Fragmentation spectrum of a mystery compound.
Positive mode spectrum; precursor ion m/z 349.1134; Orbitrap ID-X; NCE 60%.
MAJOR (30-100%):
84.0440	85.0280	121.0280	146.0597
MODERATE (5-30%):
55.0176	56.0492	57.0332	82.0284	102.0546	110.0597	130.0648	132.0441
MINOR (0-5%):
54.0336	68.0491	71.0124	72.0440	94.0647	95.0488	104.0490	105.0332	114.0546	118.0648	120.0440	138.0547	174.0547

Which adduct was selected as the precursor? [M+H]+. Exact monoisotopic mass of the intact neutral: 348.1070. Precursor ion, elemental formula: C15H17N4O6+. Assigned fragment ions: 110.0597 C6H8NO+; 102.0546 C4H8NO2+; 85.0280 C4H5O2+; 84.0440 C4H6NO+; 82.0284 C4H4NO+; 57.0332 C3H5O+; 56.0492 C3H6N+; 55.0176 C3H3O+. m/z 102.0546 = C4H8NO2+. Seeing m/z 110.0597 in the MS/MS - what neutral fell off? C9H9N3O5. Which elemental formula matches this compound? C15H16N4O6. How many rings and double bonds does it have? 10. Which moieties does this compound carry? carboxylic acid; amide; benzene ring. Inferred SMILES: c12ccccc1c(=O)n(CCC(=O)NC(CCC(=O)O)C(=O)O)nn2.
